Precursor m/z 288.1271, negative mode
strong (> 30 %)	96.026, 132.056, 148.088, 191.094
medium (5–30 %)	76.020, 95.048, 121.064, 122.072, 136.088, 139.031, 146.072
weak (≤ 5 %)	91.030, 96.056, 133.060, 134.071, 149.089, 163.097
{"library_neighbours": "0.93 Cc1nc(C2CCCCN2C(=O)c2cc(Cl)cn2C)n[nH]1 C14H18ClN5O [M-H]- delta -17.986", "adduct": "[M-H]-", "neutral_mass": "289.1339", "formula": "C14H16FN5O", "groups": "amide; pyridine; piperidine; aryl fluoride", "smiles": "Cc1nc(C2CCCCN2C(=O)c2cncc(F)c2)n[nH]1", "instrument": "Bruker timsTOF Pro 2", "collision_energy": "40 eV", "ccs": "166.9"}
